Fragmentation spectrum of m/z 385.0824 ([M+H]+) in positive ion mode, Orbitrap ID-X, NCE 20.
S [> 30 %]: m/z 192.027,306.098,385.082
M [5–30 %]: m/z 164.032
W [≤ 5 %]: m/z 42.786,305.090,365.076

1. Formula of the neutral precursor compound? C17H15F3N2O3S
2. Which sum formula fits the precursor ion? C17H16F3N2O3S+
3. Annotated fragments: 365.076 C17H15F2N2O3S+, 306.098 C16H13F3N2O+
4. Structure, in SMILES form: CS(=O)(=O)c1ccc2c(c1)N(C(=O)c1ccc(C(F)(F)F)cn1)CCC2
